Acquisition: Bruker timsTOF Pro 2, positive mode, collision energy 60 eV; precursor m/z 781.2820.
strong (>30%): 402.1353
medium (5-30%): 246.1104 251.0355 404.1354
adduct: [2M+Na]+
neutral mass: 379.1453
formula: C19H25NO5S
precursor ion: C38H50N2NaO10S2+
smiles: Cc1ccc(S(=O)(=O)CCC(=O)N2C(C(=O)O)CC3CCCCC32)cc1
